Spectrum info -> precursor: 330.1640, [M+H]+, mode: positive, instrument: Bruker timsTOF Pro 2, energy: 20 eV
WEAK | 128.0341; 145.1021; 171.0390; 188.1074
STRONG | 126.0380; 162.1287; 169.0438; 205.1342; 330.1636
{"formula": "C18H23N3OS", "groups": "urea; benzene ring; pyrrolidine; thiazole", "smiles": "Cc1nc(C(C)NC(=O)N2CCC(Cc3ccccc3)C2)cs1"}
